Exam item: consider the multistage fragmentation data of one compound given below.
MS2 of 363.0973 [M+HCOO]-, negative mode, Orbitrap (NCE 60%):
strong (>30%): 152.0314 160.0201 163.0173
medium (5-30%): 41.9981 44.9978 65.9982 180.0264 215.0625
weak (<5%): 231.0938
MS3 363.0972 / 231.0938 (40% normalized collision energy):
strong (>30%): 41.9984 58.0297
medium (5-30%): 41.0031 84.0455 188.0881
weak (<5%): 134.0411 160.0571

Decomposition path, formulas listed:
C15H15F4N2O4-, minus C2H3F3O3 gives C13H12FN2O-
{"formula": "C14H14F4N2O2", "smiles": "O=C1CCCC(C(=O)NCc2ccc(F)cc2C(F)(F)F)N1"}
